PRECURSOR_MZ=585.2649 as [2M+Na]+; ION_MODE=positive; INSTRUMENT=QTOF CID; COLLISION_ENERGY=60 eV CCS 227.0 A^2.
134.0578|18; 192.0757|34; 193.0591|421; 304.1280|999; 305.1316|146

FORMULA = C13H19N3O4
PRECURSOR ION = C26H38N6NaO8+
SMILES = C1(C(=O)O)CCCC1NC(=O)c1ccn(CCOC)n1
